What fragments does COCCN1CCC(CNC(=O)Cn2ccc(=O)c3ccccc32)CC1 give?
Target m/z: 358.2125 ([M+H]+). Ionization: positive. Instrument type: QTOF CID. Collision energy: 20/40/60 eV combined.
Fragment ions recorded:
98.097 35
110.097 37
124.112 62
130.065 57
146.060 95
151.123 39
154.123 40
156.139 253
158.060 124
160.076 89
167.119 178
173.165 60
186.056 370
199.144 60
326.186 182
358.213 999
Ion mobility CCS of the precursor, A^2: 175.6
